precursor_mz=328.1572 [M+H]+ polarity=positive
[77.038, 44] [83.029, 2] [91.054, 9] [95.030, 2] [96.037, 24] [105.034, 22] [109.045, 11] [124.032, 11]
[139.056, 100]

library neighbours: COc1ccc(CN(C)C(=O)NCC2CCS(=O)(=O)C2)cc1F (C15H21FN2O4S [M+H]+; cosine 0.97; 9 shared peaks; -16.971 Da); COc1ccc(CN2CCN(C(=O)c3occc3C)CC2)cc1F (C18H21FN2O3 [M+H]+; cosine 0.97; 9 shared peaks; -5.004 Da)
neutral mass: 327.1495
formula: C17H18FN5O
fragments: 139.056 C8H8FO+; 109.045 C7H6F+; 105.034 C7H5O+; 96.037 C6H5F+; 91.054 C7H7+; 77.038 C6H5+
smiles: COc1ccc(CN2CCN(c3nccnc3C#N)CC2)cc1F
instrument: Bruker timsTOF Pro 2
collision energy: 60 eV
ccs: 181.6
